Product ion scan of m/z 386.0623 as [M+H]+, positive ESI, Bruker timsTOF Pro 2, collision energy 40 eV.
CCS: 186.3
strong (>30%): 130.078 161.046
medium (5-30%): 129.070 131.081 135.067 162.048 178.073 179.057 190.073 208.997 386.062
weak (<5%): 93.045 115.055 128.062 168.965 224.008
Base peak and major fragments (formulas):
161.046 C7H5N4O+, 130.078 C10H10+, 129.070 C10H9+
Empirical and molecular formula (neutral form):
C17H16BrN5O
Annotation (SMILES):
Cc1cnc2nc(C(=O)N3CCC(c4cccc(Br)c4)C3)nn2c1
